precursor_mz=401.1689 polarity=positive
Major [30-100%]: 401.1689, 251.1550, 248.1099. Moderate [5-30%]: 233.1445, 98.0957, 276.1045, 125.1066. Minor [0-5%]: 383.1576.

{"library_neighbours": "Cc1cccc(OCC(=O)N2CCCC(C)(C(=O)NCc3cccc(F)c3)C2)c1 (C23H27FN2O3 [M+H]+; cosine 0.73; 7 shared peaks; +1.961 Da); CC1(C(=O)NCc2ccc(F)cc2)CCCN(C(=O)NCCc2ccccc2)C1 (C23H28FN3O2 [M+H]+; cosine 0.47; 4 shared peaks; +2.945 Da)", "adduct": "[M+H]+", "formula": "C22H25FN2O2S", "name": "N-[(3-FLUOROPHENYL)METHYL]-3-METHYL-1-[2-(PHENYLSULFANYL)ACETYL]PIPERIDINE-3-CARBOXAMIDE", "smiles": "CC1(C(=O)NCc2cccc(F)c2)CCCN(C(=O)CSc2ccccc2)C1", "instrument": "Orbitrap ID-X", "collision_energy": "NCE 20"}
